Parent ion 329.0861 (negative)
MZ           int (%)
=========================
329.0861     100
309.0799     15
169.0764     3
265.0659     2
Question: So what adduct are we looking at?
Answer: [M-H]-
Question: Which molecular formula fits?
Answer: C18H16ClFN2O
Question: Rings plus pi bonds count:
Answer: 11
Question: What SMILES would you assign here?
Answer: O=C(CCc1ccc2[nH]ccc2c1)NCc1ccc(F)c(Cl)c1
Question: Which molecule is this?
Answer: N-[(3-CHLORO-4-FLUOROPHENYL)METHYL]-3-(1H-INDOL-5-YL)PROPANAMIDE
Question: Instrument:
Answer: Orbitrap ID-X
Question: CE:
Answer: 20% (normalized)
